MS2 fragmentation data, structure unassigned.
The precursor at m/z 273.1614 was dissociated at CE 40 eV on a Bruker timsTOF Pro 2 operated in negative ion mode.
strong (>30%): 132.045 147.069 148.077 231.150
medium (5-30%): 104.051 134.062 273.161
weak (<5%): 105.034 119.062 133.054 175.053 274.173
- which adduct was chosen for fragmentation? [M-H]-
- What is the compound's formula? C16H22N2O2
- Candidate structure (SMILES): C1(NC(=O)Cc2ccc(NC(C)=O)cc2)CCCCC1
